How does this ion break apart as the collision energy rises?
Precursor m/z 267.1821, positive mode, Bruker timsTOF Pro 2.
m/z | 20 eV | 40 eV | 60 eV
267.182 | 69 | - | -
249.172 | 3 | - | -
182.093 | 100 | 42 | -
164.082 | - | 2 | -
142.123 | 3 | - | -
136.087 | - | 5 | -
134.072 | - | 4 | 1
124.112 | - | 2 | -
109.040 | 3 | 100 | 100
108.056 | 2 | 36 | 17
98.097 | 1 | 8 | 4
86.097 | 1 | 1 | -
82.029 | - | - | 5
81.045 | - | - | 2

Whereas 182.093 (C8H12N3O2+) is the most intense fragment under gentle conditions, 109.040 (C5H5N2O+) prevails under harsh ones.
{"adduct": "[M+H]+", "fragments": "182.093 C8H12N3O2+, 109.040 C5H5N2O+, 108.056 C5H6N3+", "formula": "C13H22N4O2", "smiles": "Cn1cc(C(=O)NC(CO)CN2CCCCC2)cn1"}
